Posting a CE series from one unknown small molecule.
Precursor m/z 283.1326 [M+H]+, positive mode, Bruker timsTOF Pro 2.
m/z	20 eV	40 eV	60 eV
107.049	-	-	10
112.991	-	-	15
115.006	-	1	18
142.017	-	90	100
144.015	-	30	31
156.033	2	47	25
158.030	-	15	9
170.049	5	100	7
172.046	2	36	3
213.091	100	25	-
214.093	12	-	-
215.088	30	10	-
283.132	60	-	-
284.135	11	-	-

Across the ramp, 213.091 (C9H14ClN4+) is the base peak at the low end and 142.017 (C5H5ClN3+) at the high end.
Top-ranked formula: C13H19ClN4O
Structure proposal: CCCC(=O)N1CCCN(c2ncc(Cl)cn2)CC1
